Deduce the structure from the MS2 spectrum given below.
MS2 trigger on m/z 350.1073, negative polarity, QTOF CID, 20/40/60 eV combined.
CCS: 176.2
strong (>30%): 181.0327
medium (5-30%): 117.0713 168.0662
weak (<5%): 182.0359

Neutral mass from [M-H]-: 350.1073 + 1.0073 = 351.1146 Da.
Formula: C17H21NO5S, +1.5 ppm, RDBE 8 (one of 79 candidates at 10 ppm).
Major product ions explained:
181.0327 C9H9O2S-, loss of C8H11NO3
168.0662 C8H10NO3-, loss of C9H10O2S
117.0713 C9H9-, loss of C8H11NO5S
Explained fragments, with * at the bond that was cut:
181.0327 *S(=O)(=O)c1ccc2c(c1)CCC2
168.0662 *CCC(=O)N1CCCC1C(=O)O
117.0713 *c1ccc2c(c1)CCC2
The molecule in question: (2R)-1-[3-(2,3-dihydro-1H-indene-5-sulfonyl)propanoyl]pyrrolidine-2-carboxylic acid (C17H21NO5S), SMILES O=C(O)C1CCCN1C(=O)CCS(=O)(=O)c1ccc2c(c1)CCC2.
